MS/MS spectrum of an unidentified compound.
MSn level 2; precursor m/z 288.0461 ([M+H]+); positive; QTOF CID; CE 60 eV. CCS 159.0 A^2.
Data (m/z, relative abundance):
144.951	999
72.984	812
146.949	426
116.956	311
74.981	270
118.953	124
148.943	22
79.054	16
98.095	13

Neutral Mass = 287.0383
Precursor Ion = C12H15ClNO3S+
Fragments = 144.951 C5H2ClOS+, 116.956 C4H2ClS+
Formula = C12H14ClNO3S
Rdbe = 6
Groups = carboxylic acid, amide, piperidine, thiophene, aryl chloride
Smiles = CC1CCC(C(=O)O)CN1C(=O)c1ccc(Cl)s1
Name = 1-(5-chlorothiophene-2-carbonyl)-6-methylpiperidine-3-carboxylic acid
